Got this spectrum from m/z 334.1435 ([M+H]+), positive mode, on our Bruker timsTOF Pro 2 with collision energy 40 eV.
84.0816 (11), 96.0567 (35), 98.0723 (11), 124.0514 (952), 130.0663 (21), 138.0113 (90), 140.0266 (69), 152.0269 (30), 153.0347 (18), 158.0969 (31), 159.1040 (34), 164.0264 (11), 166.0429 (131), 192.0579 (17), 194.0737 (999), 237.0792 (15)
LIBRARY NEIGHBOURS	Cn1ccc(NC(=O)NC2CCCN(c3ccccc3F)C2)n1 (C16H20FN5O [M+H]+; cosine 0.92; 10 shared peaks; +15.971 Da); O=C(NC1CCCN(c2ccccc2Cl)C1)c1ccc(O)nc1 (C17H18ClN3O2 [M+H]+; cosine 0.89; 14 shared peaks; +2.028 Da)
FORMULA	C16H20ClN5O
RDBE	9
SMILES	Cn1ccc(NC(=O)NC2CCCN(c3ccccc3Cl)C2)n1
NAME	1-[1-(2-chlorophenyl)piperidin-3-yl]-3-(1-methyl-1H-pyrazol-3-yl)urea
